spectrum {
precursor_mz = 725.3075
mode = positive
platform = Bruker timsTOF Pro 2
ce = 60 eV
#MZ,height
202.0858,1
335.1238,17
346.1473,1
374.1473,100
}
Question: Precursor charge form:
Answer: [2M+Na]+
Question: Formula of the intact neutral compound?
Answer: C20H21N3O3
Question: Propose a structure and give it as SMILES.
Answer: C#CCOc1cccc(-c2noc(C3CCCN(C(=O)C4CC4)C3)n2)c1
